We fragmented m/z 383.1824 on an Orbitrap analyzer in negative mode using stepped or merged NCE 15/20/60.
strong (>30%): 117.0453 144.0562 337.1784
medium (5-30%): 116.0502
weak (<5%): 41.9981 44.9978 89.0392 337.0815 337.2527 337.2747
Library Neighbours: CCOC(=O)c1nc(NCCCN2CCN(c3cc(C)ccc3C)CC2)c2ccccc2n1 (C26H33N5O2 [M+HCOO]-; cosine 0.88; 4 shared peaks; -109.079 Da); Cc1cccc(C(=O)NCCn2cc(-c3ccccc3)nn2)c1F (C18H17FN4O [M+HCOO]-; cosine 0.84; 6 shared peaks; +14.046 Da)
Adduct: [M+HCOO]-
Candidate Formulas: C17H26N2O5 (+0.1 ppm), C23H24F2 (-1.2 ppm), C17H32ClFOS (-1.3 ppm), C18H22N6O (-3.9 ppm); 19 CHNOPSFCl formulas within 5 ppm
Formula: C18H22N6O
Rdbe: 11
Smiles: CC(C)c1cc(C(=O)NCCn2cc(-c3ccccc3)nn2)n(C)n1
